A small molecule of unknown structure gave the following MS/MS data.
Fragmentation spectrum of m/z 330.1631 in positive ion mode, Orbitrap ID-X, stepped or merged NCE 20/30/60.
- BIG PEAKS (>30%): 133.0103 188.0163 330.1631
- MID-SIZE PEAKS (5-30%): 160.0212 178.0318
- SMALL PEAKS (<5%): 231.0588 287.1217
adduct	[M+H]+
neutral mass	329.1562
precursor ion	C18H24N3OS+
fragments	287.1217 C16H19N2OS+; 188.0163 C10H6NOS+; 160.0212 C9H6NS+
formula	C18H23N3OS
rdbe	9
groups	amide; tertiary amine; pyridine; piperazine; thiophene
smiles	CC(C)CN1CCN(C(=O)c2ccc(-c3cccs3)nc2)CC1
name	1-(2-METHYLPROPYL)-4-[6-(THIOPHEN-2-YL)PYRIDINE-3-CARBONYL]PIPERAZINE
